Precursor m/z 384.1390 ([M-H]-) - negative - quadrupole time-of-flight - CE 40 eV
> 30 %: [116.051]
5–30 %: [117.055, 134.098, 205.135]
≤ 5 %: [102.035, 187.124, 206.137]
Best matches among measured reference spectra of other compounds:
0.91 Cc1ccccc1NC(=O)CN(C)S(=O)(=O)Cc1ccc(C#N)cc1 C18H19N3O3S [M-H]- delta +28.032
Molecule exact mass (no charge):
385.1460
Which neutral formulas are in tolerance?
C20H20F5NO (-0.6 ppm), C20H23N3O3S (+0.7 ppm), C10H21F2N9O3S (+1.7 ppm), C19H26Cl2FN3 (-6.5 ppm); 103 CHNOPSFCl formulas within 10 ppm
Empirical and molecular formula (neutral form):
C20H23N3O3S
Candidate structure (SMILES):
c1(C)cc(C)c(NC(=O)CN(C)S(=O)(=O)Cc2ccc(C#N)cc2)c(C)c1
